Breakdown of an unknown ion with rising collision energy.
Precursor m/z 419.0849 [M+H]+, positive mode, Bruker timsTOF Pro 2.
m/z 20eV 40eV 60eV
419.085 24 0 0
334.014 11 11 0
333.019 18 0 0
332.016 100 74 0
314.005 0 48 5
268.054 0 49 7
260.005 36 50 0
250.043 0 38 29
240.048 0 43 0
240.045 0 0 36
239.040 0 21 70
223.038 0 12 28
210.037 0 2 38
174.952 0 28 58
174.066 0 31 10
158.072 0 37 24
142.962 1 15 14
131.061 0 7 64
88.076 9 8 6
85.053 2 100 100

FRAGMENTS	332.016 C14H10N3O3S2+; 314.005 C14H8N3O2S2+; 268.054 C14H10N3OS+; 260.005 C9H10NO4S2+; 250.043 C14H8N3S+; 174.952 C5H3O3S2+; 158.072 C9H8N3+
FORMULA	C18H18N4O4S2
SMILES	O=C(Nc1cccc(-c2ccn[nH]2)c1)c1sccc1S(=O)(=O)N1CCOCC1
